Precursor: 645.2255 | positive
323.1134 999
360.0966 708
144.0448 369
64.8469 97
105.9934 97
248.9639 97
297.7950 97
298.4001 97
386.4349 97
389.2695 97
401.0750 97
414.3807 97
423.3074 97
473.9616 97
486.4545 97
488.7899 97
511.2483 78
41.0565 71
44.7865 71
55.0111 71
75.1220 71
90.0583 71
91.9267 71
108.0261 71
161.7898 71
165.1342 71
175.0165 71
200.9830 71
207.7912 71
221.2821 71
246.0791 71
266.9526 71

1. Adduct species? [2M+H]+
2. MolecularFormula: C14H18N4O3S
3. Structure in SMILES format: CNS(=O)(=O)N1CCN(C(=O)c2cccc3cc[nH]c23)CC1
4. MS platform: Bruker timsTOF Pro 2
5. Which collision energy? 40 eV
6. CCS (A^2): 229.2
